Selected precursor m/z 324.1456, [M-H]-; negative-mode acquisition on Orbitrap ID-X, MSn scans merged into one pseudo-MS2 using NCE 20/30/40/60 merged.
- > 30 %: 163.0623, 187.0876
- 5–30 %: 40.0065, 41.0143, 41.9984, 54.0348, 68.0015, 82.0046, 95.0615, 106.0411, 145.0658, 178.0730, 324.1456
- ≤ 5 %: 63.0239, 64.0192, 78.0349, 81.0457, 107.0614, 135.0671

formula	C17H19N5O2
groups	amide, benzene ring, pyrazole
smiles	c1cc(CC(=O)Nc2nnc(-c3cc(C)nn3C)o2)cc(C)c1C
